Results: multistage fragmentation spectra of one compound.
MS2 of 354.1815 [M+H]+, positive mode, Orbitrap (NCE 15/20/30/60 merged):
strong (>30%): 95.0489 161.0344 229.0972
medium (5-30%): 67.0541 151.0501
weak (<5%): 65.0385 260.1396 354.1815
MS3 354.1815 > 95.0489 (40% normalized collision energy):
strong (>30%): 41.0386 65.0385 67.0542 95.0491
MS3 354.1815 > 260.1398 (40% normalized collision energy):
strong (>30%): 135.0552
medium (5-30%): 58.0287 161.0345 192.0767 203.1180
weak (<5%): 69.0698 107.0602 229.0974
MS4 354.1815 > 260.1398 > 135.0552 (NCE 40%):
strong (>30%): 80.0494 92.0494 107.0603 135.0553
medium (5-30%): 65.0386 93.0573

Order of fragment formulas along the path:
C20H24N3O3+ -(C14H17N3O2)-> C6H7O+
C20H24N3O3+ -(C6H6O)-> C14H18N3O2+ -(C7H11NO)-> C7H7N2O+
{"formula": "C20H23N3O3", "smiles": "N(C)(Cc1occc1C)C(=O)c1ccc2c(c1)[nH]c(=O)n2C1CCCC1"}
